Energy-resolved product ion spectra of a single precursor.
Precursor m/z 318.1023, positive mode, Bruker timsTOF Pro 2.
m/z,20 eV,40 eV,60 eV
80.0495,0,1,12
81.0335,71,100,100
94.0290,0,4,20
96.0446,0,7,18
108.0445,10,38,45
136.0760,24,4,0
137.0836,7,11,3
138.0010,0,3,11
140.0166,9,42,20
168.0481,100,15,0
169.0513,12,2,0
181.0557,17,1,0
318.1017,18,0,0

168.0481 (C8H10NOS+) rules the low-energy spectrum, and 81.0335 (C5H5O+) rules the high-energy one.
ADDUCT: [M+H]+
FORMULA: C14H15N5O2S
SMILES: CCOc1ccc(CSc2nnnn2Cc2ccco2)nc1
